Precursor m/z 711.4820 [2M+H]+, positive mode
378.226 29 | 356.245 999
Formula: C20H29N5O
Precursor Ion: C40H59N10O2+
Fragments: 356.245 C20H30N5O+
Instrument: Bruker timsTOF Pro 2
Collision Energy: 20 eV
Ccs: 271.1
